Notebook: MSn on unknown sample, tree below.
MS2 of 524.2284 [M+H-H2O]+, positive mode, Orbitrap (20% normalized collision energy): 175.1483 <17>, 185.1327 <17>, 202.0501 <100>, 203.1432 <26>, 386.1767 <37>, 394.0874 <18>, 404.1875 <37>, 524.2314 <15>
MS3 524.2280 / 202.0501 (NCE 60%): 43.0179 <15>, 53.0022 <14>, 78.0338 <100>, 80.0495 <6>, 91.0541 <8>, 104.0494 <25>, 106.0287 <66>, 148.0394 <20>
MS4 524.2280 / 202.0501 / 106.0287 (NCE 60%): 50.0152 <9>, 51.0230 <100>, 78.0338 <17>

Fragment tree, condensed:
C29H34NO8+, minus C18H26O5 gives C11H8NO3+
Question: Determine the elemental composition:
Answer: C29H35NO9
Question: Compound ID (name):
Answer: 7-deacetylpyripyropene A
Question: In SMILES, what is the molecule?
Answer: CC(=O)OCC1(C)C(OC(C)=O)CCC2(C)C1CC(O)C1(C)Oc3cc(-c4cccnc4)oc(=O)c3C(O)C21
